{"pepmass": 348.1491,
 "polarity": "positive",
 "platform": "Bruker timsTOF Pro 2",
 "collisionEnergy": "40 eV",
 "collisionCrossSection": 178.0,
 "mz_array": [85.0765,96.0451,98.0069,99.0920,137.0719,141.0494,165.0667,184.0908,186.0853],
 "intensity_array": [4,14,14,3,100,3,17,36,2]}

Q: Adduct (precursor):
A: [M+H]+
Q: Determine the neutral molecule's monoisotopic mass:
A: 347.1416
Q: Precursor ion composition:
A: C16H22N5O2S+
Q: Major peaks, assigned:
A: 184.0908 C8H14N3S+; 165.0667 C8H9N2O2+; 137.0719 C7H9N2O+
Q: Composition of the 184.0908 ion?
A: C8H14N3S+
Q: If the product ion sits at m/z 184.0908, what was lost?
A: C8H8N2O2
Q: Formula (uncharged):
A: C16H21N5O2S
Q: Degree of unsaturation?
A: 9
Q: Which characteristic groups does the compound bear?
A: amide, tertiary amine, piperazine, thiazole, pyrimidine
Q: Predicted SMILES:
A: Cc1nc(C)c(CC(=O)N2CCN(Cc3cscn3)CC2)c(=O)[nH]1
Q: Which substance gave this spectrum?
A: 2,6-dimethyl-5-(2-oxo-2-{4-[(1,3-thiazol-4-yl)methyl]piperazin-1-yl}ethyl)-3,4-dihydropyrimidin-4-one
